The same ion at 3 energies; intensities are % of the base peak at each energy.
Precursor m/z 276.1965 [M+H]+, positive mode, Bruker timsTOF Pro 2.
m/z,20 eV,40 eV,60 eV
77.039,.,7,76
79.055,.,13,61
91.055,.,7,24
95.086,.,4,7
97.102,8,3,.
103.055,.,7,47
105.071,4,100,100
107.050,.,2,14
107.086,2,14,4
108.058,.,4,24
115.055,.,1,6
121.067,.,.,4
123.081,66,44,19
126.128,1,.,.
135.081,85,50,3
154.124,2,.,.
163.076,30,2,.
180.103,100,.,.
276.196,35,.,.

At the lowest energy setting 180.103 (C10H14NO2+) is the base peak; at the highest, 105.071 (C8H9+) is.
{"fragments": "180.103 C10H14NO2+, 163.076 C10H11O2+, 135.081 C9H11O+, 123.081 C8H11O+, 108.058 C7H8O+, 107.086 C8H11+, 107.050 C7H7O+, 105.071 C8H9+", "formula": "C17H25NO2", "smiles": "Cc1cc(C)cc(OCC(=O)NC2CCCCCC2)c1"}
